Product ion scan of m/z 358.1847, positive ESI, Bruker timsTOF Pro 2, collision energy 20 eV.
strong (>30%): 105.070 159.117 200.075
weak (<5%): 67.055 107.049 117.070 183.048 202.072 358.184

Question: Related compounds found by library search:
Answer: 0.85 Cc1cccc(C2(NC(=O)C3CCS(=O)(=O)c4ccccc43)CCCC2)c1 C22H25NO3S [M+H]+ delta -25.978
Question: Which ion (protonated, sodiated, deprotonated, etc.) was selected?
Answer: [M+H]+
Question: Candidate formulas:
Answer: C18H28FNO3S (+0.1 ppm), C12H29FN5O2PS (+3.0 ppm), C21H27NO2S (+3.3 ppm), C15H27ClF3N3O (-5.7 ppm); 48 CHNOPSFCl formulas within 10 ppm
Question: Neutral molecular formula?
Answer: C21H27NO2S
Question: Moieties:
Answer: sulfone, secondary amine, benzene ring
Question: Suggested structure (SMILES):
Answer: C(Cc1ccccc1C)(NCc1ccc(S(=O)(=O)CC)cc1)C1CC1
